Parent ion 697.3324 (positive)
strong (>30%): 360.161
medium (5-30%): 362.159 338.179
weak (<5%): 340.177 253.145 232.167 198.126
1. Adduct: [2M+Na]+
2. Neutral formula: C18H27NO3S
3. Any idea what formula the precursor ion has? C36H54N2NaO6S2+
4. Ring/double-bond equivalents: 6
5. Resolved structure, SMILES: CC(C)S(=O)(=O)C(C)C(=O)N1CCCC(c2ccccc2)CC1
6. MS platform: Bruker timsTOF Pro 2
7. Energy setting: 40 eV
8. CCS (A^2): 261.7
